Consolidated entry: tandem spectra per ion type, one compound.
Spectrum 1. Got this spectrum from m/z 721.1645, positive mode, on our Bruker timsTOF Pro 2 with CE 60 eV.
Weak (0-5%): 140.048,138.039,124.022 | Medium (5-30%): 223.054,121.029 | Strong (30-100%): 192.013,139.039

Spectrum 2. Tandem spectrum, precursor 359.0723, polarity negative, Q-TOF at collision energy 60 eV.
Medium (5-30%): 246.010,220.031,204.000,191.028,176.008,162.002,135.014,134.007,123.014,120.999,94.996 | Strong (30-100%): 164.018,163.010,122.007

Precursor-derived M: 360.0786 from 721.1645 as [2M+H]+, 360.0796 from 359.0723 as [M-H]-.
1. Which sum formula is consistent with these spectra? C17H16N2O5S
2. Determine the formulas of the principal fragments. from the [M-H]- precursor, 164.018 C8H6NOS-, 163.010 C8H5NOS-, 135.014 C7H5NS-, 134.007 C7H4NS-, 122.007 C6H4NS-
3. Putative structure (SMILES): N1C(=O)CSc2ccc(C(=O)N(C)Cc3cc(C(=O)O)c(C)o3)cc21
